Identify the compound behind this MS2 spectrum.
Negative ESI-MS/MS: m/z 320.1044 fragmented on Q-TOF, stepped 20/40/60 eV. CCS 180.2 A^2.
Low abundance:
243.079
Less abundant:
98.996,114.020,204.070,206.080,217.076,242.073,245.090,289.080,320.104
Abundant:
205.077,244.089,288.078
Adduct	[M-H]-
Neutral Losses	CH4O (methanol) to 288.078
Formula	C18H15N3O3
Smiles	COC(=O)CNC(=O)c1cc(-c2ccncc2)nc2ccccc12
Name	methyl 2-{[2-(pyridin-4-yl)quinolin-4-yl]formamido}acetate
